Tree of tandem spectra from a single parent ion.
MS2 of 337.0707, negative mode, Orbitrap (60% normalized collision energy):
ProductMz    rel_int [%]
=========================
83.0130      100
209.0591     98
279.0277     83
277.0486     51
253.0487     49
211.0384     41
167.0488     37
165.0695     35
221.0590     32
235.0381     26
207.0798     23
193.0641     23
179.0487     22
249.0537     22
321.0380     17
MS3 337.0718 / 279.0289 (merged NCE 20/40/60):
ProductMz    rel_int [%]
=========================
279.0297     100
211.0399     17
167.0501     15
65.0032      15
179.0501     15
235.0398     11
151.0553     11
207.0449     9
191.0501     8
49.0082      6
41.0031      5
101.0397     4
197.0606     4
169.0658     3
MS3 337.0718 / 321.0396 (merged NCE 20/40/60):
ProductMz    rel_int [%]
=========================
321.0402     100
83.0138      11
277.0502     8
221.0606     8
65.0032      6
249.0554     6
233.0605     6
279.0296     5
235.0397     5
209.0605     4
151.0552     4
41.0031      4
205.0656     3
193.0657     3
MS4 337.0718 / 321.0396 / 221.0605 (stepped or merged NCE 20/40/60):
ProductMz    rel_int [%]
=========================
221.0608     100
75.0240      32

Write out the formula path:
C19H13O6-, minus C3H6O gives C16H7O5-
C19H13O6-, minus CH4 gives C18H9O6-
adduct	[M-H]-
formula	C19H14O6
smiles	CC(=O)c1c(O)c(C(C)=O)c2oc(=O)cc(-c3ccccc3)c2c1O
